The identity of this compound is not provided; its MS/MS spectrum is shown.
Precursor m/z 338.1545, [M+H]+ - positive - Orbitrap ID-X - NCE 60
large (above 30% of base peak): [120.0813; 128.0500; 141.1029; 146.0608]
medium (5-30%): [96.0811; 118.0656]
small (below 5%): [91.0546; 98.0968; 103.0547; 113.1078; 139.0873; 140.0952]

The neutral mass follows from [M+H]+ as 338.1545 - 1.0073 = 337.1472 Da.
Mass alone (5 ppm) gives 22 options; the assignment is C16H23N3O3S, error +3.6 ppm, RDBE 7.
Consistent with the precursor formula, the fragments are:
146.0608 C9H8NO+, loss of C7H16N2O2S
141.1029 C7H13N2O+, loss of C9H11NO2S
128.0500 C9H6N+, loss of C7H18N2O3S
120.0813 C8H10N+, loss of C8H14N2O3S
118.0656 C8H8N+, loss of C8H16N2O3S
96.0811 C6H10N+, loss of C10H14N2O3S
91.0546 C7H7+, loss of C9H17N3O3S; benzyl/tropylium
Which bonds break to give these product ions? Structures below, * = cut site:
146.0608 *C(=O)N1CCc2ccccc21
141.1029 *NCC1CCCCN1C(*)=O
120.0813 *N1CCc2ccccc21
118.0656 *N1CCc2ccccc21
We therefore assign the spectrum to CS(=O)(=O)NCC1CCCCN1C(=O)N1CCc2ccccc21, a compound of formula C16H23N3O3S.
